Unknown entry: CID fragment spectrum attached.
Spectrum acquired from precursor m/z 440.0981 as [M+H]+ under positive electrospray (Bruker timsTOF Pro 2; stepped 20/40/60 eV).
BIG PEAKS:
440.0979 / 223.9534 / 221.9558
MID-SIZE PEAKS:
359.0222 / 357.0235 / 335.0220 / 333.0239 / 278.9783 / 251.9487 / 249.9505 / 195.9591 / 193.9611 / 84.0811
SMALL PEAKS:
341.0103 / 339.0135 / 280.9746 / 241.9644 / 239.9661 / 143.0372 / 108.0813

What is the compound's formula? C22H22BrN3O2. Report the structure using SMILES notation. Cc1cccc(NC2CCN(C(=O)c3cc(=O)c4cc(Br)ccc4[nH]3)CC2)c1. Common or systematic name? 6-bromo-2-{4-[(3-methylphenyl)amino]piperidine-1-carbonyl}-1,4-dihydroquinolin-4-one.
